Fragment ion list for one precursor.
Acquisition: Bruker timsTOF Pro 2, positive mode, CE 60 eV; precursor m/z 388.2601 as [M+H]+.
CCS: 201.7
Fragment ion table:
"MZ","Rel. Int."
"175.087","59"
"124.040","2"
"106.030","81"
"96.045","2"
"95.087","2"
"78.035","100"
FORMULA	C22H33N3O3
SMILES	CC(C)(C)C1CCC(O)(CNC(=O)C2CCCN2C(=O)c2ccccn2)CC1
NAME	(2S)-N-[(4-tert-butyl-1-hydroxycyclohexyl)methyl]-1-(pyridine-2-carbonyl)pyrrolidine-2-carboxamide
